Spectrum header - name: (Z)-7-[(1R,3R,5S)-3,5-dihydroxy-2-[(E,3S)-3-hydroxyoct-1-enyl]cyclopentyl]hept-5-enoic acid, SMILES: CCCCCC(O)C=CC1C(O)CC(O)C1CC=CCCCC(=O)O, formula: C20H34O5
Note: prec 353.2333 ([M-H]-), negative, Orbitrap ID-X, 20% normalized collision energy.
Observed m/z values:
| m/z | rel. int. |
|---|---|
| 291.1949 | 29 |
| 309.2056 | 126 |
| 317.2103 | 31 |
| 335.2213 | 48 |
| 353.2315 | 999 |
